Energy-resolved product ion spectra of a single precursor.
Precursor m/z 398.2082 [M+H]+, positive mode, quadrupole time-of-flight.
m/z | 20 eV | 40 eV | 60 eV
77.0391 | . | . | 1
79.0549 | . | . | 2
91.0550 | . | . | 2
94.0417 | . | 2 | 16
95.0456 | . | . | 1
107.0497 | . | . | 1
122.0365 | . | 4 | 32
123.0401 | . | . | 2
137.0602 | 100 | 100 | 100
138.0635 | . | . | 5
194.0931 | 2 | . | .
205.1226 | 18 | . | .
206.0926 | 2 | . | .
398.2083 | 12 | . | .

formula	C22H27N3O4
smiles	COc1cc(CNC(=O)c2ncoc2C2C3CNC2C3)ccc1OC1CCCC1
